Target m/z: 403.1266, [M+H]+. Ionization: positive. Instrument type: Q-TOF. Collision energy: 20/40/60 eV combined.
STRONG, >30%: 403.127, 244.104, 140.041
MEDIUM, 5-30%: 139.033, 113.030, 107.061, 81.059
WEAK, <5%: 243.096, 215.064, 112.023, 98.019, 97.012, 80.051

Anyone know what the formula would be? C19H22N4O2S2. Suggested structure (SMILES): CCn1cc(S(=O)(=O)N(C)c2nc3c(s2)CC(c2ccccc2)CC3)cn1.
